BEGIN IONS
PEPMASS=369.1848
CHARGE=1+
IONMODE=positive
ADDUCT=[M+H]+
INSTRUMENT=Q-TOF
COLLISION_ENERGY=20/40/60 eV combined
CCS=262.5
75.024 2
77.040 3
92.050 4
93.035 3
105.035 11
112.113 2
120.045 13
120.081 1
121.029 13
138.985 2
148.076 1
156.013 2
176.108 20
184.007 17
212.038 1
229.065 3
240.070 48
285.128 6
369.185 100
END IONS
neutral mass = 368.1770
precursor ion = C18H29N2O4S+
fragments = 240.070 C11H14NO3S+; 184.007 C7H6NO3S+; 176.108 C11H14NO+
diagnostic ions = 105.035 = benzoyl; 77.040 = phenyl
formula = C18H28N2O4S
rdbe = 6
groups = amide; sulfonamide; benzene ring
smiles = CCC(C)NS(=O)(=O)c1ccc(C(=O)N(CC)CC2CCCO2)cc1
